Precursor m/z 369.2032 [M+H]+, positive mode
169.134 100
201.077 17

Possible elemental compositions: C19H24N6O2 (-0.4 ppm), C17H33ClO6 (-1.7 ppm), C16H33FN2O2S2 (-2.2 ppm); 27 CHNOPSFCl formulas within 5 ppm. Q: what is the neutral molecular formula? C19H24N6O2. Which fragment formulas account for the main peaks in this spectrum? 201.077 C10H9N4O+; 169.134 C9H17N2O+. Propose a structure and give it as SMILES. Cc1cc(NC(=O)N2CCCC(N3CCCC3=O)C2)n(-c2ccccn2)n1. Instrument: Orbitrap ID-X. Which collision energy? 20% (normalized).
